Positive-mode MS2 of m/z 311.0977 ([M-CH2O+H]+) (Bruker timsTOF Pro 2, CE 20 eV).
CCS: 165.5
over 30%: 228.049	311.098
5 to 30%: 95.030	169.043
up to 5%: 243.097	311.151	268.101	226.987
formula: C14H17FN4O3S
fragments: 228.049 C10H11FNO2S+, 95.030 C6H4F+
smiles: COC1CC(c2nncn2C)N(S(=O)(=O)c2cccc(F)c2)C1
name: 3-[(2S,4R)-1-(3-fluorobenzenesulfonyl)-4-methoxypyrrolidin-2-yl]-4-methyl-4H-1,2,4-triazole
